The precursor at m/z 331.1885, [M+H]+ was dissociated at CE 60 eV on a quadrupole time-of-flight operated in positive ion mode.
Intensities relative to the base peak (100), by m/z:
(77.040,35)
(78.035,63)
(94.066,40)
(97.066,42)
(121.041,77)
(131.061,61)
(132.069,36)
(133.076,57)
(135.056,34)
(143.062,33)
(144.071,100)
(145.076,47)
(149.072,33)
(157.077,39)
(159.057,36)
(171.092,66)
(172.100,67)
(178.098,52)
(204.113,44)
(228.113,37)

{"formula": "C16H22N6O2", "smiles": "CCNC(=O)c1ccc(N2CCCC(O)(Cn3ccnn3)C2)nc1"}
